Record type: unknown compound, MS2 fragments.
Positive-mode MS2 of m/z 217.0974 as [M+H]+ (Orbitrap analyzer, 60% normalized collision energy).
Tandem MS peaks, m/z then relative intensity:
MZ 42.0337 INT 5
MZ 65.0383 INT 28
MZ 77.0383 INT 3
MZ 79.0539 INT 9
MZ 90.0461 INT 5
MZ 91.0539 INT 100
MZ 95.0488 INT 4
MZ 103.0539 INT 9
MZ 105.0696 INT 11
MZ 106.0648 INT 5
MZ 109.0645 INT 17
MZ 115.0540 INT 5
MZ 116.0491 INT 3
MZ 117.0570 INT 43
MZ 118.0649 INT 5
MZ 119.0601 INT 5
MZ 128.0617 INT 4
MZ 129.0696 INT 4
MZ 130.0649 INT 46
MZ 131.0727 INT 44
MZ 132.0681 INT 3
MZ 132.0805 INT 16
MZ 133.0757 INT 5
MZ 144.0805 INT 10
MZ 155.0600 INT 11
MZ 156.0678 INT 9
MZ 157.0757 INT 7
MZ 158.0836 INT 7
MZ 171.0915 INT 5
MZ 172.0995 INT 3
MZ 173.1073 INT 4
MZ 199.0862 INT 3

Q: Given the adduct [M+H]+, what is the neutral mass? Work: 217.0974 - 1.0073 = 216.0901 Da.
Note: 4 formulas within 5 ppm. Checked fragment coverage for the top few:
C12H12N2O2 +1.1 ppm, 100%
C7H15F3N2S -3.1 ppm, 1%
C9H16ClF3 +4.0 ppm, 0%
C9H13FN2O3 -4.2 ppm, 42%
With C12H12N2O2, the peak at m/z 155.0600 becomes C10H7N2+; with C9H13FN2O3 it stays unassigned.
We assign C12H12N2O2, which fits the MS/MS peaks best (+1.1 ppm; RDBE = 8).
Key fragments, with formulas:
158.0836 C10H10N2+, loss of C2H3O2
157.0757 C10H9N2+, loss of C2H4O2
156.0678 C10H8N2+, loss of C2H5O2
155.0600 C10H7N2+, loss of C2H6O2
91.0539 C7H7+, loss of C5H6N2O2
90.0461 C7H6+, loss of C5H7N2O2
79.0539 C6H7+, loss of C6H6N2O2
The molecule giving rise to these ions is Cc1cccc(-n2ncc(C(=O)O)c2C)c1 (C12H12N2O2).
